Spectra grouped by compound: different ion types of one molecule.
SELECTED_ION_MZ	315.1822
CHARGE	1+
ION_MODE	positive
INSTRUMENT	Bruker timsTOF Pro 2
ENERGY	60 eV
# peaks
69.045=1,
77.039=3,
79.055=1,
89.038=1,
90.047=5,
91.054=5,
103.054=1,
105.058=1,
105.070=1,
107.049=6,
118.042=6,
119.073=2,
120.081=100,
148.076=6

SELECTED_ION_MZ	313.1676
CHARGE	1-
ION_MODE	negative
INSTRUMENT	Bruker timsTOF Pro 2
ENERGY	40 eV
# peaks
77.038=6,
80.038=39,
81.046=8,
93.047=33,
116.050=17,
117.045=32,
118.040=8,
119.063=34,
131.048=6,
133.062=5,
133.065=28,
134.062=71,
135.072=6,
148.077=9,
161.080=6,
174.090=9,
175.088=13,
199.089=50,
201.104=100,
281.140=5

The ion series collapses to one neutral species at 314.1749 from 315.1822 as [M+H]+; 314.1749 from 313.1676 as [M-H]-.
Question: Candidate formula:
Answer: C17H22N4O2
Question: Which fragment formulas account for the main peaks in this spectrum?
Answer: from the [M+H]+ precursor, 148.076 C9H10NO+, 120.081 C8H10N+, 107.049 C7H7O+, 91.054 C7H7+, 90.047 C7H6+
Question: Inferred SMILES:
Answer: CNC(=O)c1ccc(CN2CC(OC)CC2c2ncc[nH]2)cc1
Question: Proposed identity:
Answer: 4-{[(4R)-2-(1H-imidazol-2-yl)-4-methoxypyrrolidin-1-yl]methyl}-N-methylbenzamide
